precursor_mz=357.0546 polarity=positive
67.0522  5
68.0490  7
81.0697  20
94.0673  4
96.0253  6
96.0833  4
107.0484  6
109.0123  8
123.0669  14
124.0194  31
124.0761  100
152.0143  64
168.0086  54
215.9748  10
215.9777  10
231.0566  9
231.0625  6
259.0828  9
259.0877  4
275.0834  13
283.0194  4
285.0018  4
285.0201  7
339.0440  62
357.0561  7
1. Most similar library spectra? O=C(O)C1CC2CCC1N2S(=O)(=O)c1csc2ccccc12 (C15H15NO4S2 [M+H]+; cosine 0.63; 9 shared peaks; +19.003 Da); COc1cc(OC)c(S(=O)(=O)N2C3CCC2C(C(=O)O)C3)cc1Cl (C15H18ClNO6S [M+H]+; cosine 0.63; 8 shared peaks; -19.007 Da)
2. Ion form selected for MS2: [M+H]+
3. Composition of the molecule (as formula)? C14H13FN2O6S
4. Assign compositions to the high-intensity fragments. 339.0440 C14H12FN2O5S+, 152.0143 C7H3FNO2+, 124.0761 C7H10NO+
5. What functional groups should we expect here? carboxylic acid, sulfonamide, benzene ring, pyrrolidine, aryl fluoride
6. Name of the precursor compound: 7-[(5-fluoro-2-oxo-2,3-dihydro-1,3-benzoxazol-6-yl)sulfonyl]-7-azabicyclo[2.2.1]heptane-2-carboxylic acid
7. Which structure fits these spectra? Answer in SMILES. Fc1cc2[nH]c(=O)oc2cc1S(=O)(=O)N1C2CCC1C(C(=O)O)C2
8. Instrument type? Bruker timsTOF Pro 2
9. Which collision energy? 20/40/60 eV combined
10. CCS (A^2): 172.0
